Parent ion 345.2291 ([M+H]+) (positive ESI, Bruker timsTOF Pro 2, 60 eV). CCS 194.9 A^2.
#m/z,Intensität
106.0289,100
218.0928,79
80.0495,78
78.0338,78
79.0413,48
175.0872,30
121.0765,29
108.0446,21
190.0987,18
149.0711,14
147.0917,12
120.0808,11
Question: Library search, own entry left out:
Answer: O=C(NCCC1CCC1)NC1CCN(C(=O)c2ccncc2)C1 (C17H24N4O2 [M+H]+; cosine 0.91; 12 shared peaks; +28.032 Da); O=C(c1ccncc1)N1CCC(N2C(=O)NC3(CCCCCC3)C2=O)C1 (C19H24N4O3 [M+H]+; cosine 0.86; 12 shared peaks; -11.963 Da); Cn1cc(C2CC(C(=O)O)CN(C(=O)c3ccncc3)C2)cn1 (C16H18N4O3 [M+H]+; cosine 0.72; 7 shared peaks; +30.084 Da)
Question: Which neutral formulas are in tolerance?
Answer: C12H28N10S (-0.3 ppm), C19H28N4O2 (+1.7 ppm), C14H29ClN8 (+4.2 ppm), C18H32O6 (+5.6 ppm), C16H29F5N2 (-9.5 ppm); 24 CHNOPSFCl formulas within 10 ppm
Question: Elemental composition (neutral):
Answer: C19H28N4O2
Question: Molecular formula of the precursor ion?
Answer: C19H29N4O2+
Question: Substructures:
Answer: amide, urea, pyridine, pyrrolidine
Question: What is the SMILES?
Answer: O=C(NCCC1CCCCC1)NC1CCN(C(=O)c2ccncc2)C1
Question: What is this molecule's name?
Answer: 1-(2-cyclohexylethyl)-3-[1-(pyridine-4-carbonyl)pyrrolidin-3-yl]urea
